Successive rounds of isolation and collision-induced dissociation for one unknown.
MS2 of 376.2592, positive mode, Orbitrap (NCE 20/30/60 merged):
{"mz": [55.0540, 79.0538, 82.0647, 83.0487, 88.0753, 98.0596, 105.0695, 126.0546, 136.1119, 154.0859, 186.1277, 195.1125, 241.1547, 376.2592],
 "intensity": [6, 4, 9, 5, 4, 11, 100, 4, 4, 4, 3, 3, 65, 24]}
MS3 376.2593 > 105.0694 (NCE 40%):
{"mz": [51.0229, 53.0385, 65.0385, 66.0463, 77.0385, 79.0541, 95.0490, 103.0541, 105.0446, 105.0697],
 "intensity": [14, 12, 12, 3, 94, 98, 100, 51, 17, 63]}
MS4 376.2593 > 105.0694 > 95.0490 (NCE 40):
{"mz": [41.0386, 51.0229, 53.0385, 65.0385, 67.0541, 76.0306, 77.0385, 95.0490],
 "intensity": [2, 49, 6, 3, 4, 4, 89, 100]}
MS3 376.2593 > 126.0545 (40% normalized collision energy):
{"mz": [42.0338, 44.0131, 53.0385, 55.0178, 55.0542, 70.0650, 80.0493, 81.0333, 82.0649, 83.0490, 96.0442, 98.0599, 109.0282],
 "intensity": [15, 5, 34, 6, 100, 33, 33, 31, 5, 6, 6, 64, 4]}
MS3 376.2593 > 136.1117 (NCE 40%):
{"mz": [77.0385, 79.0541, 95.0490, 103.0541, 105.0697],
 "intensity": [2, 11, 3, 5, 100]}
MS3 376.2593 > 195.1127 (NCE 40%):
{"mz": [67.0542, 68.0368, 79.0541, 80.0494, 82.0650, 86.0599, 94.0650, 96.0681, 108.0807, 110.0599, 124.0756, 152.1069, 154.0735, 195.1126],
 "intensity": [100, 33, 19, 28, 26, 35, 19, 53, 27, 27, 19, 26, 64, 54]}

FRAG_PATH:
C21H34N3O3+ -(C13H25N3O3)-> C8H9+
C21H34N3O3+ -(C12H20N2O3)-> C9H14N+
C21H34N3O3+ -(C11H19NO)-> C10H15N2O2+
1. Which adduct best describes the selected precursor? [M+H]+
2. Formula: C21H33N3O3
3. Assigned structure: CCOC1CC(CNC(=O)N(C)Cc2cccc(C)c2)(N2CCOCC2)C1
